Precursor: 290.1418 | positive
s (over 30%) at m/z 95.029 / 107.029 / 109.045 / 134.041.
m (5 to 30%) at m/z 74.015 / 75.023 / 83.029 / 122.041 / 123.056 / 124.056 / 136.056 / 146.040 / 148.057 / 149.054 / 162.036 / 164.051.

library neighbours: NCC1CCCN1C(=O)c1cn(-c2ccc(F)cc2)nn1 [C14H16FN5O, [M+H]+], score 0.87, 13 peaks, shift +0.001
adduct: [M+H]+
formula: C14H16FN5O
fragments: 109.045 C7H6F+; 95.029 C6H4F+; 75.023 C6H3+
diagnostic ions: 109.045 = fluorobenzyl
groups: amide, secondary amine, benzene ring, pyrrolidine, aryl fluoride
smiles: CN(C(=O)c1cn(-c2ccc(F)cc2)nn1)C1CCNC1
instrument: Bruker timsTOF Pro 2
collision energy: 60 eV
ccs: 173.1
